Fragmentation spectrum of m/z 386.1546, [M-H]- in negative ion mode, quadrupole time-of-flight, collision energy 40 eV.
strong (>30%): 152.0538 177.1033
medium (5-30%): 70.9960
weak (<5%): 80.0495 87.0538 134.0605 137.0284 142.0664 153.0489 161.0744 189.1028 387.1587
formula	C20H25N3O3S
smiles	C1(c2nc(C)cs2)CCCN(C(C)C(=O)NCc2ccc(C(=O)O)cc2)C1
